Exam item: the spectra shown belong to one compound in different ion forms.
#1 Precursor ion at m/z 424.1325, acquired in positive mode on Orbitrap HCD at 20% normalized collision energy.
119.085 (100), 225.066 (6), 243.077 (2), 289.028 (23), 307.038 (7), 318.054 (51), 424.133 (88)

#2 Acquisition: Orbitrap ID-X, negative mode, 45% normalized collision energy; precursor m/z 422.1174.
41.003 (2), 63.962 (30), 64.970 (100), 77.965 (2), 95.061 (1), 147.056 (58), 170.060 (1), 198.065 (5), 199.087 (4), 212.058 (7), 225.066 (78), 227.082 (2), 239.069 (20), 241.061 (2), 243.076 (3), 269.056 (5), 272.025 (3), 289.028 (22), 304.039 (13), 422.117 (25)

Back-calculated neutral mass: 423.1252 from 424.1325 as [M+H]+; 423.1247 from 422.1174 as [M-H]-.
FORMULA: C22H21N3O4S
FRAGMENTS: from the [M-H]- precursor, 304.039 C13H10N3O4S-, 289.028 C13H9N2O4S-, 225.066 C13H9N2O2-, 64.970 HO2S-, 63.962 O2S-
SMILES: c1ccc2c(n1)N(C)C(=O)c1cc(S(=O)(=O)NCc3ccc(C)c(C)c3)ccc1O2
